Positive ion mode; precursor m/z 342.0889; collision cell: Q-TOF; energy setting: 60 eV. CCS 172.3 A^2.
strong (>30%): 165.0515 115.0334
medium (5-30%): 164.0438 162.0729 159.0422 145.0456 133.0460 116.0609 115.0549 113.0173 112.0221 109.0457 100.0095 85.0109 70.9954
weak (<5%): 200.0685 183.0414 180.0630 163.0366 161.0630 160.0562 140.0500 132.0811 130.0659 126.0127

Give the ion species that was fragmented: [M+H]+
Neutral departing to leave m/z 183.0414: C5H9N3OS
Elemental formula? C15H14F3N3OS
Note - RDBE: 9
List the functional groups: amide, benzene ring, trifluoromethyl
Proposed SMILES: CCc1nnsc1C(=O)NC1CC1c1ccccc1C(F)(F)F
